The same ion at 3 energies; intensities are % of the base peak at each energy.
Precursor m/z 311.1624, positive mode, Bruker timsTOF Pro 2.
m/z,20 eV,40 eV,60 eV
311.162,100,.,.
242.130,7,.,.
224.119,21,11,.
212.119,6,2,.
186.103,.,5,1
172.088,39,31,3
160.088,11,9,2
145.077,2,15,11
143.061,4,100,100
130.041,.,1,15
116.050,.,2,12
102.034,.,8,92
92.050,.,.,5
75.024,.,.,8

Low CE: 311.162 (C16H19N6O+) most intense. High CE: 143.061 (C9H7N2+) most intense.
Precursor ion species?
[M+H]+
Annotate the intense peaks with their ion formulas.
224.119 C14H14N3+; 172.088 C10H10N3+; 160.088 C9H10N3+; 145.077 C9H9N2+; 143.061 C9H7N2+; 130.041 C7H4N3+
Anyone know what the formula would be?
C16H18N6O
Molecular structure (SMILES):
n1nccn1CC1(O)CCN(c2nc3ccccc3nc2C)C1
Identify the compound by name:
1-(3-methylquinoxalin-2-yl)-3-[(1H-1,2,3-triazol-1-yl)methyl]pyrrolidin-3-ol
